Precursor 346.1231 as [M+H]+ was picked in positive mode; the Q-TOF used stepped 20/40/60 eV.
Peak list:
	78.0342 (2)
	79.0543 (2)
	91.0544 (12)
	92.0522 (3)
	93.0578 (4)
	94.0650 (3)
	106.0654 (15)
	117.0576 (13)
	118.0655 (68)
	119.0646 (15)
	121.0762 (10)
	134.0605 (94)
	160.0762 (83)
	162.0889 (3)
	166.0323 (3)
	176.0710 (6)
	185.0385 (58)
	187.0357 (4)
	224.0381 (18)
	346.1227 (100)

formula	C17H19N3O3S
smiles	CC(=O)N1CCc2cc(S(=O)(=O)NCCc3ccccn3)ccc21
